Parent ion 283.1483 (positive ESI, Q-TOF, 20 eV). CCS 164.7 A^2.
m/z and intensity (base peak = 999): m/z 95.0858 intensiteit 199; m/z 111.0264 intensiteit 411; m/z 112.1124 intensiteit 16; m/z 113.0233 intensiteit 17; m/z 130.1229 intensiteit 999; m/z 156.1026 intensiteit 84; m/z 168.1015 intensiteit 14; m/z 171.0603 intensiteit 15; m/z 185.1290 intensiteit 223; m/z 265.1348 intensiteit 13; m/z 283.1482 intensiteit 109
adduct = [M+H]+
formula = C14H22N2O2S
smiles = Cc1ccsc1CNC(=O)NC1CCCCC1CO
